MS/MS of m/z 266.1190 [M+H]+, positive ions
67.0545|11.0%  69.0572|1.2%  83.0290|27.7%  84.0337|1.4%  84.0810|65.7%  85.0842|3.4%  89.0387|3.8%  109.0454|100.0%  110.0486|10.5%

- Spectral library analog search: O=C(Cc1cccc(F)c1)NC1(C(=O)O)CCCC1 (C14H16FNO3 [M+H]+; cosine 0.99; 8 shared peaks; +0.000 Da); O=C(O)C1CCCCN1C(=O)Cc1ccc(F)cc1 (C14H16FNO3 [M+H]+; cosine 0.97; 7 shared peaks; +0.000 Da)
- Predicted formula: C14H16FNO3
- Peak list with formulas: 109.0454 C7H6F+, 89.0387 C7H5+, 84.0810 C5H10N+, 67.0545 C5H7+
- Which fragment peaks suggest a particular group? 109.0454 = fluorobenzyl
- SMILES: O=C(Cc1ccc(F)cc1)NC1(C(=O)O)CCCC1
- Which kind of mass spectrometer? Bruker timsTOF Pro 2
- Which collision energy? 60 eV
- CCS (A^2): 154.8
